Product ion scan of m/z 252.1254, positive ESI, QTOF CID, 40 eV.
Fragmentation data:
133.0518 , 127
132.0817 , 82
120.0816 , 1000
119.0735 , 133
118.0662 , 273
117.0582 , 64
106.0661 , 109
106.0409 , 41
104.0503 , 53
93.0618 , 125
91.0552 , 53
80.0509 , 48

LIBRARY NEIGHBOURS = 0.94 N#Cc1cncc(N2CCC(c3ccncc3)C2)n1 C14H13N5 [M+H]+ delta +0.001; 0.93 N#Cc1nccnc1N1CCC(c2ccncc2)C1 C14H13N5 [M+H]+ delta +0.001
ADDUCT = [M+H]+
NEUTRAL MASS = 251.1171
FORMULA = C14H13N5
FRAGMENTS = 133.0518 C6H5N4+, 132.0817 C9H10N+, 120.0816 C8H10N+, 119.0735 C8H9N+, 118.0662 C8H8N+, 117.0582 C8H7N+, 106.0661 C7H8N+, 91.0552 C7H7+
SMILES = N#Cc1cnc(N2CCC(c3ccncc3)C2)cn1
